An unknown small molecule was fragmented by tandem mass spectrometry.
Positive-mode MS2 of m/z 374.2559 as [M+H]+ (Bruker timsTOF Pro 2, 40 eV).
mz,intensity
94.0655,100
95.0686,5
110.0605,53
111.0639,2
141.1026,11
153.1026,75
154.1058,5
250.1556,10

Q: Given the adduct [M+H]+, what is the neutral mass? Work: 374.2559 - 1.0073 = 373.2486 Da.
Of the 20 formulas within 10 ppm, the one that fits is C20H31N5O2 (+2.3 ppm, RDBE 8).
MS2 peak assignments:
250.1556 C13H20N3O2+, loss of C7H12N2
153.1026 C8H13N2O+, loss of C12H19N3O
141.1026 C7H13N2O+, loss of C13H19N3O
110.0605 C6H8NO+, loss of C14H24N4O
94.0655 C6H8N+, loss of C14H24N4O2
Answer: C20H31N5O2, Cc1nc(CN2CCC(CNC(=O)N(C)Cc3cccn3C)CC2)oc1C
